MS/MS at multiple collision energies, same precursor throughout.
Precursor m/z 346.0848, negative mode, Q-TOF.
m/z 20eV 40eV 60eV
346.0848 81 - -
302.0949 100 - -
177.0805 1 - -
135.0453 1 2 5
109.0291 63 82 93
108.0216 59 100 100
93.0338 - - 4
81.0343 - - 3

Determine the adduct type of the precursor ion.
[M-H]-
MS2 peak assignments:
302.0949 C17H17ClNO2-, 109.0291 C6H5O2-
Formula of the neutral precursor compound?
C18H18ClNO4
Q: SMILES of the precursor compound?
CN(Cc1c(Cl)cccc1C(=O)O)CC1COc2ccccc2O1
